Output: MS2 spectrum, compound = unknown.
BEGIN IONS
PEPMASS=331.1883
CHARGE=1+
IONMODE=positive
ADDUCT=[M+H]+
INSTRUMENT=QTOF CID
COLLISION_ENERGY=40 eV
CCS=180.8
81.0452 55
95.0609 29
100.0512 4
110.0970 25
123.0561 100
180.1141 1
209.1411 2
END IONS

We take [M+H]+, so the intact neutral weighs 331.1883 - 1.0073 = 330.1810 Da.
Formula: C16H22N6O2, +1.8 ppm, RDBE 9 (one of 38 candidates at 10 ppm).
Product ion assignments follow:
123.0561 C6H7N2O+, loss of C10H16N4O
110.0970 C7H12N+, loss of C9H11N5O2
100.0512 C3H6N3O+, loss of C13H17N3O
95.0609 C5H7N2+, loss of C11H16N4O2
81.0452 C4H5N2+, loss of C12H18N4O2
Possible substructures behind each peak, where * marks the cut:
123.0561 *C(=O)CCc1c[nH]cn1
110.0970 *C1C(C2CC2)CCN1*
100.0512 *c1n[nH]c(=O)n1C
95.0609 *CCc1c[nH]cn1
Structure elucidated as Cn1c(C2C(C3CC3)CCN2C(=O)CCc2c[nH]cn2)n[nH]c1=O; its formula is C16H22N6O2.
